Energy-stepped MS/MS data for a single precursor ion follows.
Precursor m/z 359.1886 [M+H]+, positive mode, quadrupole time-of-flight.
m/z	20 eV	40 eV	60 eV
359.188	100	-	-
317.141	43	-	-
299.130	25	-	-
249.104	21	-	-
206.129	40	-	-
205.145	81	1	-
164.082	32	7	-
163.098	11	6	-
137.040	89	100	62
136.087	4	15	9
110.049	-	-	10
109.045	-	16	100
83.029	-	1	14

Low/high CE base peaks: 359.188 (C19H24FN4O2+) / 109.045 (C7H6F+).
Major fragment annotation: 317.141 C16H18FN4O2+; 299.130 C16H16FN4O+; 249.104 C13H14FN2O2+; 205.145 C11H17N4+; 164.082 C8H10N3O+; 163.098 C8H11N4+; 137.040 C8H6FO+; 136.087 C7H10N3+
What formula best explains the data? C19H23FN4O2
Write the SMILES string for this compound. CC(C)n1nccc1C1NC(=O)CCC1NC(=O)c1ccc(C)c(F)c1
